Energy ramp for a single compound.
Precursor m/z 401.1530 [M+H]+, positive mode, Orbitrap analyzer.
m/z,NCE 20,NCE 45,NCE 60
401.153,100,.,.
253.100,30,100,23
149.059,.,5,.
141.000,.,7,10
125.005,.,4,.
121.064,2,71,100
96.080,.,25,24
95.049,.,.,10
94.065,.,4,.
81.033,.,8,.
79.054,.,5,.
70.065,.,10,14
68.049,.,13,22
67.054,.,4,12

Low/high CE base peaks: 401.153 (C21H25N2O4S+) / 121.064 (C8H9O+).
1. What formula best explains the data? C21H24N2O4S
2. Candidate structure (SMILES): c1(CC(=O)N2CC3CC2CC3NS(=O)(=O)c2ccccc2)cccc(OC)c1
